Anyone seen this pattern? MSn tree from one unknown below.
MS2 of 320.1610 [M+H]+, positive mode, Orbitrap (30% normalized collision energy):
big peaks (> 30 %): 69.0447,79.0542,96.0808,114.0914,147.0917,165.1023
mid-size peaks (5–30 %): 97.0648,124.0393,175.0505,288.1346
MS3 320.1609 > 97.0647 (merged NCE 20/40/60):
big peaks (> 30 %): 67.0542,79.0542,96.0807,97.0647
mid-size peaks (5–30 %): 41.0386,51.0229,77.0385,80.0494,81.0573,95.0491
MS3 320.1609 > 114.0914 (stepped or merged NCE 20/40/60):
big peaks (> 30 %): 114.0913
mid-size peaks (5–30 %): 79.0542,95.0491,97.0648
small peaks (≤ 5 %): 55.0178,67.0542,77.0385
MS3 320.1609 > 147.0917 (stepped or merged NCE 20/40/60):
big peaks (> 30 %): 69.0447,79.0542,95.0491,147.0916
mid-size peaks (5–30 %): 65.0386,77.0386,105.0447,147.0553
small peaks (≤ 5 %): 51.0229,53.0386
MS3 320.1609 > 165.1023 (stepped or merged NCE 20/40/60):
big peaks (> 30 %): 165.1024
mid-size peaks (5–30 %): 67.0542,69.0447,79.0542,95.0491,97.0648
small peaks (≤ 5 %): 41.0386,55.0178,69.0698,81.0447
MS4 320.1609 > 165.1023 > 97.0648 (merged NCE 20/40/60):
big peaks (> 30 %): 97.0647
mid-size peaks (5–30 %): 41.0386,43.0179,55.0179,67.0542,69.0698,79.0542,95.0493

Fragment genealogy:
C16H22N3O4+ -(C10H13N3O3)-> C6H9O+
C16H22N3O4+ -(C10H10N2O3)-> C6H12NO+
C16H22N3O4+ -(C7H11NO4)-> C9H11N2+
C16H22N3O4+ -(C7H9NO3)-> C9H13N2O+ -(C3H4N2)-> C6H9O+
Question: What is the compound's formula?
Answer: C16H21N3O4
Question: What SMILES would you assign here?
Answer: COCc1ccoc1C(=O)NC1CC(Cn2cccn2)CC1O
